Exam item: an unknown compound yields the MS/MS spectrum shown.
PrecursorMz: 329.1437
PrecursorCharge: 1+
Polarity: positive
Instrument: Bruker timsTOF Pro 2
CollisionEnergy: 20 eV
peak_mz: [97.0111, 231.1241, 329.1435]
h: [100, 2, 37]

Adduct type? [M+H]+. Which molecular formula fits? C17H20N4OS. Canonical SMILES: N#Cc1c[nH]c(C(=O)NCC2CCN(Cc3cccs3)CC2)c1.
